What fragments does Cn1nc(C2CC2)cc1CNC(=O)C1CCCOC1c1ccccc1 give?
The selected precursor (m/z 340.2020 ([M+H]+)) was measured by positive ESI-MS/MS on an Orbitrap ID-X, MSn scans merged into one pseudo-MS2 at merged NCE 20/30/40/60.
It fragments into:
135.092 (rel. 100) C8H11N2+
340.202 (rel. 31) C20H26N3O2+
94.065 (rel. 23) C6H8N+
178.098 (rel. 14) C9H12N3O+
123.092 (rel. 8) C7H11N2+
67.054 (rel. 7) C5H7+
91.054 (rel. 6) C7H7+
145.101 (rel. 4) C11H13+
95.060 (rel. 3) C5H7N2+
108.081 (rel. 3)
56.049 (rel. 3) C3H6N+
65.038 (rel. 2) C5H5+
117.070 (rel. 2) C9H9+
93.057 (rel. 2) C6H7N+
95.049 (rel. 2) C6H7O+
120.068 (rel. 2) C7H8N2+
